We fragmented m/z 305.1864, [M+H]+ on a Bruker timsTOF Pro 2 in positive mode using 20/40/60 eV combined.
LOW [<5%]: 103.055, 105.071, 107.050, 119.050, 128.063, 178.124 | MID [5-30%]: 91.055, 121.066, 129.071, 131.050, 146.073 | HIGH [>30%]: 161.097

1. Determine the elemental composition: C17H24N2O3
2. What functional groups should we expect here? alcohol, methoxy, urea, benzene ring
3. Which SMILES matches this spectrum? COc1ccc(C(NC(=O)NC2(CO)CCC2)C2CC2)cc1
